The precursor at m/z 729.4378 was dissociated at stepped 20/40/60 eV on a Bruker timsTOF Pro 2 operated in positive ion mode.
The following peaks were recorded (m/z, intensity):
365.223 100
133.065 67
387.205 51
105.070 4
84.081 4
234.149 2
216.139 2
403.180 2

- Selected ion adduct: [2M+H]+
- Proposed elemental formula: C23H28N2O2
- Fragment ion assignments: 365.223 C23H29N2O2+, 133.065 C9H9O+, 105.070 C8H9+, 84.081 C5H10N+
- Elucidated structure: Cc1cccc(C(=O)NC2(C)CCN(C(=O)c3cccc(C)c3C)C2)c1C
- Compound: N-[1-(2,3-dimethylbenzoyl)-3-methylpyrrolidin-3-yl]-2,3-dimethylbenzamide
